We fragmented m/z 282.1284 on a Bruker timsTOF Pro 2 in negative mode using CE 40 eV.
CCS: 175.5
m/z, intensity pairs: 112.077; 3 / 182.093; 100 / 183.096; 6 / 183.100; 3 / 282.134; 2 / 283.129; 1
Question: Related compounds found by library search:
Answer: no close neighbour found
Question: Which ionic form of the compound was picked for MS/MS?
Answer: [M-H]-
Question: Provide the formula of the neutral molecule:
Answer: C13H21N3O2S
Question: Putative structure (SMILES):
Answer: CCCc1csc(NC(=O)N2CCC(CO)CC2)n1
Question: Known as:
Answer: 4-(hydroxymethyl)-N-(4-propyl-1,3-thiazol-2-yl)piperidine-1-carboxamide
